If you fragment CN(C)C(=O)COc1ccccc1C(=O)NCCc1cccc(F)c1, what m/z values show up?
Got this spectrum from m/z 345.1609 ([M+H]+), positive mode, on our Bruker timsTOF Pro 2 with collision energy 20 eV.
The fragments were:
345.1616:25 327.1499:4 300.1038:5 272.1083:7 206.0820:100 178.0868:16
CCS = 181.7
